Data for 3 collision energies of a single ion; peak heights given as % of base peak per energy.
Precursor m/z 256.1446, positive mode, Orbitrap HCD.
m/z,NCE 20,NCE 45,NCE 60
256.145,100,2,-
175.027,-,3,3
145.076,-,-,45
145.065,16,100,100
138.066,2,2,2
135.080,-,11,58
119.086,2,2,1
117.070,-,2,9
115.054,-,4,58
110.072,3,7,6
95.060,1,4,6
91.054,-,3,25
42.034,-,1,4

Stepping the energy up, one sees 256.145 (C15H18N3O+) lose its lead to 145.065 (C10H9O+).
1. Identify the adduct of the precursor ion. [M+H]+
2. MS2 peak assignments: 145.065 C10H9O+, 115.054 C9H7+, 91.054 C7H7+
3. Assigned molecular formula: C15H17N3O
4. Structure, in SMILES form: Cc1n[nH]c(C)c1NC(=O)c1ccc2c(c1)CCC2
